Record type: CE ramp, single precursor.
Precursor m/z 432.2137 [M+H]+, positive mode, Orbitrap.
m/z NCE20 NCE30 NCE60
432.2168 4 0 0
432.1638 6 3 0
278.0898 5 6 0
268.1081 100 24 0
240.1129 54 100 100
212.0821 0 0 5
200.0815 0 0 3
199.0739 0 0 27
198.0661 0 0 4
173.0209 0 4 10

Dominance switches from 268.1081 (C15H14N3O2+) to 240.1129 (C14H14N3O+) across the collision energy range.
{"fragments": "268.1081 C15H14N3O2+; 240.1129 C14H14N3O+", "formula": "C23H25N7O2", "smiles": "CCC(C(=O)N1CCN(c2ncccn2)CC1)n1c2ccccc2c2cnn(C)c(=O)c21", "name": "3-METHYL-5-{1-OXO-1-[4-(PYRIMIDIN-2-YL)PIPERAZIN-1-YL]BUTAN-2-YL}-3H,4H,5H-PYRIDAZINO[4,5-B]INDOL-4-ONE"}
